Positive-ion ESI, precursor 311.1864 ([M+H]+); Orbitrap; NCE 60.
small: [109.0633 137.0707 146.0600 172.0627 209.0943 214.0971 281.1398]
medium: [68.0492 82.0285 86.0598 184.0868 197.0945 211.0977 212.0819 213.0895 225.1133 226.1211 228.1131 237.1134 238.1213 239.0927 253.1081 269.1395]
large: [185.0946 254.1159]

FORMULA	C18H22N4O
SMILES	COc1ccccc1-c1c(C)nn2c(NC(C)C)cc(C)nc12
